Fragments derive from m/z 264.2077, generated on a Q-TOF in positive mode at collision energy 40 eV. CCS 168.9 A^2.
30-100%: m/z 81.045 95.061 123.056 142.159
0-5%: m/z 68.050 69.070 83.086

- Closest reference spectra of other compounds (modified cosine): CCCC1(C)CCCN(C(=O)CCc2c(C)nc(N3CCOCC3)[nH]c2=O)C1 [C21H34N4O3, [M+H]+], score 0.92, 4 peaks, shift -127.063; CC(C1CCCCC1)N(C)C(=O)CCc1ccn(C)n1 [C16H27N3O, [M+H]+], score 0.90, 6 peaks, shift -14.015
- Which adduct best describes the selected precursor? [M+H]+
- Mass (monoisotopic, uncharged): 263.1998
- Which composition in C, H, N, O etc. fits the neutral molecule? C15H25N3O
- Total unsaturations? 5
- Structural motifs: amide, imidazole
- Predicted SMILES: CC(C)C1CCCN(C(=O)CCc2c[nH]cn2)CC1
